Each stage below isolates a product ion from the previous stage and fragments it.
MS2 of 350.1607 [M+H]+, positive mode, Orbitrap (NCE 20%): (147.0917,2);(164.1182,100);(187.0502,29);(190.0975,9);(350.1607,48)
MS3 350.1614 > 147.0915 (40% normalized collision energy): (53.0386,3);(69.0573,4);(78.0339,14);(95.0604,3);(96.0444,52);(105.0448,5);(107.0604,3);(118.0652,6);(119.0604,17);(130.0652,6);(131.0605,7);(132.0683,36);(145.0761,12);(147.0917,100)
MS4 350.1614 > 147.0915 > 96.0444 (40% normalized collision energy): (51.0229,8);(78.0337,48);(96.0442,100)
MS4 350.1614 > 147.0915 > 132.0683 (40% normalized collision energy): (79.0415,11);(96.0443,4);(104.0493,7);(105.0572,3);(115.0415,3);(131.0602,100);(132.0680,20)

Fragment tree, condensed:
C19H20N5O2+ -(C10H9N3O2)-> C9H11N2+ -(CH3)-> C8H8N2+
Formula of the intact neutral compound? C19H19N5O2
What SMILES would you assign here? O=C(Cc1n[nH]c(=O)c2ccccc12)NC1CCN(c2ccccn2)C1
